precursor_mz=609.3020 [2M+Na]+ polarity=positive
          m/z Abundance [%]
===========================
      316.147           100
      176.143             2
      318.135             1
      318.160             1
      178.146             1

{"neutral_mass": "293.1562", "formula": "C15H23N3OS", "fragments": "316.147 C15H23N3NaOS+", "smiles": "Cc1csc(NC(=O)N2CCCC3(CCCCC3)C2)n1", "instrument": "Bruker timsTOF Pro 2", "collision_energy": "40 eV", "ccs": "252.5"}
